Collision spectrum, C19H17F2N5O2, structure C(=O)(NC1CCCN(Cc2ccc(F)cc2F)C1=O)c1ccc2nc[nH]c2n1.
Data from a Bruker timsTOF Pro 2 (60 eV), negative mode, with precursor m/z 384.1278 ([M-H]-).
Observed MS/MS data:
91.031 7 C5H3N2-
116.024 2 C6H2N3-
116.027 4
117.033 23
118.041 100 C6H4N3-
Collision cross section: 186.1
